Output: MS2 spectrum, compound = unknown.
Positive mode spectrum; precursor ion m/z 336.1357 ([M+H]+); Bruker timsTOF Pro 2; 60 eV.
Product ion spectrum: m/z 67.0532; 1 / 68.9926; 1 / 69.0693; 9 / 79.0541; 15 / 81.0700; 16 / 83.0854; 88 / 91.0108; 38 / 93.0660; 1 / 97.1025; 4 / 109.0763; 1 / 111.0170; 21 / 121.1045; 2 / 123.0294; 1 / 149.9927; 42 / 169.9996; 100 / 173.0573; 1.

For [M+H]+ the neutral molecule weighs 336.1357 - 1.0073 = 335.1284.
Candidates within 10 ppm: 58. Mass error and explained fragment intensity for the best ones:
C14H20F3N3OS +1.5 ppm, 99%
C14H23F2N3S2 -5.1 ppm, 99%
C7H17F4N9S +6.1 ppm, 99%
C15H21F3NO2P +6.6 ppm, 99%
Both C14H20F3N3OS and C14H23F2N3S2 account for the product ions equally. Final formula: C14H20F3N3OS (+1.5 ppm, RDBE 5).
Peak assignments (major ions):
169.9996 C3H3F3N3S+, loss of C11H18O
149.9927 C3H2F2N3S+, loss of C11H19FO
83.0854 C6H11+, loss of C8H10F3N3OS
81.0700 C6H9+, loss of C8H12F3N3OS
79.0541 C6H7+, loss of C8H14F3N3OS
Give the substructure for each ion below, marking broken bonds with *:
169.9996 *Nc1nnc(C(F)(F)F)s1
81.0700 *C1CCC(*)CC1
79.0541 *C1CCC(*)CC1
Taken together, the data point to 4-tert-butyl-N-[5-(trifluoromethyl)-1,3,4-thiadiazol-2-yl]cyclohexane-1-carboxamide (C14H20F3N3OS; CC(C)(C)C1CCC(C(=O)Nc2nnc(C(F)(F)F)s2)CC1).
